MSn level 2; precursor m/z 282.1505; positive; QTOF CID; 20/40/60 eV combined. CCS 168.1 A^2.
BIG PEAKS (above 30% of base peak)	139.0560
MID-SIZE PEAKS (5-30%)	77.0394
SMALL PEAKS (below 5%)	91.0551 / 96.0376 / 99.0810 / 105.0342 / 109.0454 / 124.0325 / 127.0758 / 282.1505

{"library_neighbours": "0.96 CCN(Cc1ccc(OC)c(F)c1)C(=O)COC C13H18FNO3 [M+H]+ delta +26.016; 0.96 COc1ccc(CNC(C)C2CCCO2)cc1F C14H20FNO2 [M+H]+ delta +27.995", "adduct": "[M+H]+", "formula": "C15H20FNO3", "fragments": "139.0560 C8H8FO+; 96.0376 C6H5F+", "groups": "amide, methoxy, benzene ring, aryl fluoride", "smiles": "CC1OCCCC1C(=O)NCc1ccc(OC)c(F)c1"}
